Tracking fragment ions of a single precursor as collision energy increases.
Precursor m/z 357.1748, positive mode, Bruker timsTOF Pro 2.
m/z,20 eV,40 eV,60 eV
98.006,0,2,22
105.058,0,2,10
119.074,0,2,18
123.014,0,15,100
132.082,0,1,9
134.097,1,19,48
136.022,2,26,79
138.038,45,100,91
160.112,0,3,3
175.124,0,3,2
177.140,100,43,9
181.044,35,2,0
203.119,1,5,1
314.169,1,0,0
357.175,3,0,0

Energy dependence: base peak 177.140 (C11H17N2+) at low CE -> 123.014 (C6H5NS+) at high CE.
Adduct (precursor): [M+H]+
Determine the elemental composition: C19H24N4OS
Any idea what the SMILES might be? Cc1cccc(N2CCN(C(=O)NC(c3nccs3)C3CC3)CC2)c1
